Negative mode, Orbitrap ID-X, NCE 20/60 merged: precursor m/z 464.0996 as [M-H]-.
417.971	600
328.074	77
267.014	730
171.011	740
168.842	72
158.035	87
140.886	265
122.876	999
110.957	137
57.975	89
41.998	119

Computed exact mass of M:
465.1069
Formula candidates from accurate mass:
C25H23NO4S2 (+0.1 ppm), C15H19ClF3N9OS (-1.1 ppm), C20H15F4N5O4 (+1.8 ppm), C19H20ClN5O7 (+3.8 ppm); 166 CHNOPSFCl formulas within 5 ppm
Formula:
C25H23NO4S2
Fragment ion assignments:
267.014 C12H11O3S2-; 41.998 CNO-
Any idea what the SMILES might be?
COc1ccc(S(=O)(=O)C(CNC(=O)Cc2cccc3ccccc23)c2cccs2)cc1
